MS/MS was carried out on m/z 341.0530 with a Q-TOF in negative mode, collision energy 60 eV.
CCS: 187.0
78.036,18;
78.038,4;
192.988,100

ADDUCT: [M-H]-
CANDIDATE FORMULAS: C10H13F3N4O4S (-2.0 ppm), C18H15ClN2OS (+2.7 ppm), C9H8F2N10OS (+9.2 ppm); 123 CHNOPSFCl formulas within 10 ppm
FORMULA: C18H15ClN2OS
GROUPS: amide; benzene ring; pyridine; thiophene; aryl chloride
NAME: 5-(4-chlorophenyl)-N-[1-(pyridin-3-yl)ethyl]thiophene-2-carboxamide
SMILES: CC(NC(=O)c1ccc(-c2ccc(Cl)cc2)s1)c1cccnc1
